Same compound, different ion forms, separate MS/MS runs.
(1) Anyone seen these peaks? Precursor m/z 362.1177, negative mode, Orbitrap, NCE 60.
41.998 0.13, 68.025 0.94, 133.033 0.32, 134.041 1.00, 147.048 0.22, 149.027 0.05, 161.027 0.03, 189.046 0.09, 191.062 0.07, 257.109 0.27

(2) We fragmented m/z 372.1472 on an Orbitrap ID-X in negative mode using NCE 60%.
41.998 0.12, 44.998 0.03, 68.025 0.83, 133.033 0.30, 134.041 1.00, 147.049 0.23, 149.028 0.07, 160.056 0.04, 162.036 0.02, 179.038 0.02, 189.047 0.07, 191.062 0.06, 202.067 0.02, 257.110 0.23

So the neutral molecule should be 327.1483 from 362.1177 as [M+Cl]-; 327.1490 from 372.1472 as [M+HCOO]-.
formula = C17H18FN5O
fragments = from the [M+Cl]- precursor, 257.109 C15H14FN2O-; 134.041 C8H5FN-; 133.033 C8H4FN-; 68.025 C2H2N3-; 41.998 CNO-
smiles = O=C(c1cc2cc(F)ccc2[nH]1)N1CCCC(Cn2ccnn2)C1
